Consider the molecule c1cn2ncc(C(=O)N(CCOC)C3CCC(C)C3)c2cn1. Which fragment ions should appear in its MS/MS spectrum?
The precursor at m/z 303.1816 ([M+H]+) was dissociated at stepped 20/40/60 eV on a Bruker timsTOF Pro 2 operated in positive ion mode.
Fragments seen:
ProductMz|Rel. Int.
303.182|45
271.156|2
221.104|7
189.078|6
148.051|100
146.036|64
121.041|2
120.056|12
119.049|9
118.041|9
107.025|3
93.046|5
91.030|3
Ion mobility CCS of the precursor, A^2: 175.4
